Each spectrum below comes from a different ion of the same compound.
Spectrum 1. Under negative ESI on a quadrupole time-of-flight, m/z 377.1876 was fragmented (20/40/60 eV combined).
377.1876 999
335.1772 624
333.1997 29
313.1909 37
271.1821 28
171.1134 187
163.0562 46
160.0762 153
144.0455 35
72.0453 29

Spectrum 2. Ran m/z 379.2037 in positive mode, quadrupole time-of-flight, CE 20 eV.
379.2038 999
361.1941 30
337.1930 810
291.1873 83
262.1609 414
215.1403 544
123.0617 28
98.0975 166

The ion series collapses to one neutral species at 378.1949 from 377.1876 as [M-H]-, 378.1964 from 379.2037 as [M+H]+.
{"formula": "C20H27FN2O4", "fragments": "from the [M+H]+ precursor, 337.1930 C18H26FN2O3+; 291.1873 C17H24FN2O+; 262.1609 C16H21FNO+; 215.1403 C10H19N2O3+; 98.0975 C6H12N+", "smiles": "C(=O)(CC(C)c1ccccc1F)N1CCCC(N(CC(=O)O)C(C)=O)CC1"}
